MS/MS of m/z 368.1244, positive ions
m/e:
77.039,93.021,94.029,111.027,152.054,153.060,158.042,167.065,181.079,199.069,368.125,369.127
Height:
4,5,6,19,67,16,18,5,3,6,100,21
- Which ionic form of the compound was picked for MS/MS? [M+H]+
- Formulas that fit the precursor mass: C19H23ClFNOS (-0.5 ppm), C17H19F2N3O2S (+1.4 ppm), C20H21N3S2 (-1.5 ppm), C15H24F2NO3PS (-3.1 ppm); 106 CHNOPSFCl formulas within 10 ppm
- Formula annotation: C17H19F2N3O2S
- Compound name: 6-(2,2-difluoroethoxy)-N-methyl-N-(2-methyl-4,5,6,7-tetrahydro-1,3-benzothiazol-7-yl)pyridine-2-carboxamide
- Molecular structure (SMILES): Cc1nc2c(s1)C(N(C)C(=O)c1cccc(OCC(F)F)n1)CCC2
- Instrument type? Bruker timsTOF Pro 2
- Which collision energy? stepped 20/40/60 eV
- CCS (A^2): 181.6
